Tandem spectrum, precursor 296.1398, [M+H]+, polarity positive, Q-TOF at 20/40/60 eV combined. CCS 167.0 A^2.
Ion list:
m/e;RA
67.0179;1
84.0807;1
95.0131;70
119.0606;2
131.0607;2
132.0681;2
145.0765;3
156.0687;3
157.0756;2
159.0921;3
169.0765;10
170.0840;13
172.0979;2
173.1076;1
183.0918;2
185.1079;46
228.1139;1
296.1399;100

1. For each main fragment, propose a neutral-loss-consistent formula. 185.1079 C12H13N2+; 170.0840 C11H10N2+; 169.0765 C11H9N2+; 159.0921 C10H11N2+; 95.0131 C5H3O2+
2. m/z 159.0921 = C10H11N2+
3. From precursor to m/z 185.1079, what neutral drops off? C5H5NO2
4. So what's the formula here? C17H17N3O2
5. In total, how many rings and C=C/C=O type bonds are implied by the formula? 11
6. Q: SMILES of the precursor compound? c1cocc1C(=O)N1CCCC(c2nc3ccccc3[nH]2)C1
